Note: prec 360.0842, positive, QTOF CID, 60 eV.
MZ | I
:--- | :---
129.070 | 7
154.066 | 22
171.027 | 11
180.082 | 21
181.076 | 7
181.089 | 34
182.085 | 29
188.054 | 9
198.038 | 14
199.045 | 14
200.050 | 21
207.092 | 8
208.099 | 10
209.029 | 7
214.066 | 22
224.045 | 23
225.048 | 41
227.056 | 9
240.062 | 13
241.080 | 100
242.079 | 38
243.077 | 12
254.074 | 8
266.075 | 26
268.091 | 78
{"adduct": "[M+H]+", "formula": "C17H17N3O2S2", "smiles": "Cc1ccc(-c2csc3ncnc(NC4CCS(=O)(=O)C4)c23)cc1"}
